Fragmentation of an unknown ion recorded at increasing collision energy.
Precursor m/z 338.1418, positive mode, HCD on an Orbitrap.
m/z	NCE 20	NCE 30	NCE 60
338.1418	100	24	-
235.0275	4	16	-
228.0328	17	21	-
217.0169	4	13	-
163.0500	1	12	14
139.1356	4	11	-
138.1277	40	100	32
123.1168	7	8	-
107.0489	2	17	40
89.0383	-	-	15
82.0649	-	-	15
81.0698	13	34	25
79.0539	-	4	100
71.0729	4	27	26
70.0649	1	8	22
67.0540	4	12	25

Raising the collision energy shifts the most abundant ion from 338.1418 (C17H24NO4S+) to 79.0539 (C6H7+).
ADDUCT	[M+H]+
FORMULA	C17H23NO4S
SMILES	c1c(CC(=O)O)cccc1S(=O)(=O)N1CCC(C2CCCC2)C1
